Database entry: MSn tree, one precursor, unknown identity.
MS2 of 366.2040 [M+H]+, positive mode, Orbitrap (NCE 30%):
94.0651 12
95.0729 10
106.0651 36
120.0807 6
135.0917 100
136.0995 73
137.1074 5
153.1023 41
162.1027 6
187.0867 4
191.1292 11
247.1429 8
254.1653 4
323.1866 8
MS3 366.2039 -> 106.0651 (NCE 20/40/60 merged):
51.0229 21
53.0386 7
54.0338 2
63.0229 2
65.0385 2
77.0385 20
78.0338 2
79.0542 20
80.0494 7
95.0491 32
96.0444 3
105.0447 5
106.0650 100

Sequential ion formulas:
C19H24N7O+ -(C12H16N6O)-> C7H8N+
Q: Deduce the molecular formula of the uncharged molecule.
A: C19H23N7O
Q: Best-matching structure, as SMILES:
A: Cc1nnnn1C(Cc1ccccc1)C(=O)NCc1cccc(N(C)C)n1
